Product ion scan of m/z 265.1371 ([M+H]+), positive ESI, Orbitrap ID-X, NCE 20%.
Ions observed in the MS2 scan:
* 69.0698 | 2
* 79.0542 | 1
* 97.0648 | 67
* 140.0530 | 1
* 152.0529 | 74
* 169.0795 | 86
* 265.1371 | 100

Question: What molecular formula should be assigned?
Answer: C14H20N2OS
Question: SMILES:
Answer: CC1(C)CC1C(=O)NCc1nc2c(s1)CCCC2
